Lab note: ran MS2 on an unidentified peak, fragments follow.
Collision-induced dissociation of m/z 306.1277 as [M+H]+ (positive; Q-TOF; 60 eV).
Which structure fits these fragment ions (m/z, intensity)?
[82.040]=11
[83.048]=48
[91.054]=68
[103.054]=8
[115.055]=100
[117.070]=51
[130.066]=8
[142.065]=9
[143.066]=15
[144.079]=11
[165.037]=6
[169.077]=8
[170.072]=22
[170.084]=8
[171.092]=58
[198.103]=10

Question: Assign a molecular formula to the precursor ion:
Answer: C15H20N3O2S+
Question: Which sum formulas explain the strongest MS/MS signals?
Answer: 165.037 C9H9OS+; 117.070 C9H9+; 115.055 C9H7+; 103.054 C8H7+; 91.054 C7H7+; 82.040 C3H4N3+
Question: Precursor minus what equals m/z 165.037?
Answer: C6H11N3O
Question: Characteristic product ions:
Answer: 91.054 = benzyl/tropylium
Question: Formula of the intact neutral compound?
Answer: C15H19N3O2S
Question: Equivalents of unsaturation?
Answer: 8
Question: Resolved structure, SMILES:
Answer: CC(C)n1nccc1NS(=O)(=O)c1ccc2c(c1)CCC2
